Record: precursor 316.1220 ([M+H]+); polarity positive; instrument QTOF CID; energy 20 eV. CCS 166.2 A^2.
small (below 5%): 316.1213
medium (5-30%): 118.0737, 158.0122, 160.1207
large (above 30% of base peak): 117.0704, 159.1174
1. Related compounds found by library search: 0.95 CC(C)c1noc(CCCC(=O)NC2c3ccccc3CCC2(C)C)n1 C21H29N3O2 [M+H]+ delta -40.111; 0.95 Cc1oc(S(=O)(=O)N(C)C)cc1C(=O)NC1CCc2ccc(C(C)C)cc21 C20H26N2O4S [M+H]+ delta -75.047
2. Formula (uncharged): C17H18ClN3O
3. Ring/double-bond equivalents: 10
4. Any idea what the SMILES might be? CC(NC(=O)c1ncncc1Cl)C1CCCc2ccccc21
